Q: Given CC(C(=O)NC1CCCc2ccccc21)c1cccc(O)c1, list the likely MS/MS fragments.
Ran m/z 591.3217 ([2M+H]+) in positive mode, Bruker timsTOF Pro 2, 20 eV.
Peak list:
strong (>30%): 296.165 [C19H22NO2+]
medium (5-30%): 166.087 [C9H12NO2+]
